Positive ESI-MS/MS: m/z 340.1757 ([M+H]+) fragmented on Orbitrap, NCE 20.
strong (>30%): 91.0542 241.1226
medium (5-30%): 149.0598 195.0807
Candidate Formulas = C17H25NO6 (+0.7 ppm), C10H25N7O4S (-1.3 ppm), C10H22F5N5O2 (-2.8 ppm), C12H26ClN5O4 (+3.2 ppm), C18H21N5O2 (-3.2 ppm); 17 CHNOPSFCl formulas within 5 ppm
Formula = C18H21N5O2
Fragments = 241.1226 C16H17O2+; 195.0807 C14H11O+; 91.0542 C7H7+
Rdbe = 11
Smiles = c1c(CNc2nnnn2C)ccc(OCc2ccccc2)c1OCC
